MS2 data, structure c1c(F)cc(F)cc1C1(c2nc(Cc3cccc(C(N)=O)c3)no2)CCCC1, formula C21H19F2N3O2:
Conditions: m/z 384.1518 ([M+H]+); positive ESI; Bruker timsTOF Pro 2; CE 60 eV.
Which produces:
203.066,0.048|183.061,0.020|181.083,0.028|153.052,0.036|134.060,0.132
127.036,1.000|116.050,0.026|106.065,0.137|101.020,0.022|91.055,0.020
79.055,0.056|77.039,0.052
